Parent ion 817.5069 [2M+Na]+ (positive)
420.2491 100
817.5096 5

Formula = C21H31N7O
Rdbe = 10
Instrument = Bruker timsTOF Pro 2
Collision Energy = stepped 20/40/60 eV
Ccs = 279.8
